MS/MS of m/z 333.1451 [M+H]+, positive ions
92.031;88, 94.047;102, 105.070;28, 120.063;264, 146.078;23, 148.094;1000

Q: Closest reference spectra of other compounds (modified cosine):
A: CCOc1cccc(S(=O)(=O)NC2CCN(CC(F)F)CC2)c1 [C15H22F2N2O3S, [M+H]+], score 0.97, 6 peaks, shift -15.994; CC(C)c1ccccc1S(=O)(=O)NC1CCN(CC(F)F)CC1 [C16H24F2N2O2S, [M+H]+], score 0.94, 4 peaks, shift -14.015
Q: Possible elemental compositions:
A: C17H20N2O5 (+1.8 ppm), C15H22F2N2O2S (+2.5 ppm), C15H25O6P (-3.2 ppm), C10H17FN8O4 (+6.5 ppm), C10H25FN4O3S2 (+7.9 ppm); 61 CHNOPSFCl formulas within 10 ppm
Q: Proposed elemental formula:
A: C15H22F2N2O2S
Q: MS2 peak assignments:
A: 148.094 C7H12F2N+, 120.063 C5H8F2N+, 94.047 C3H6F2N+, 92.031 C3H4F2N+
Q: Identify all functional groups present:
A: tertiary amine; sulfonamide; benzene ring; piperidine
Q: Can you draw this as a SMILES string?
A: CCc1ccccc1S(=O)(=O)NC1CCN(CC(F)F)CC1
Q: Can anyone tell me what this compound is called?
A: N-[1-(2,2-difluoroethyl)piperidin-4-yl]-2-ethylbenzene-1-sulfonamide
Q: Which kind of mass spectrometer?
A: Bruker timsTOF Pro 2
Q: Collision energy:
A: 40 eV
Q: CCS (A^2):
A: 171.2
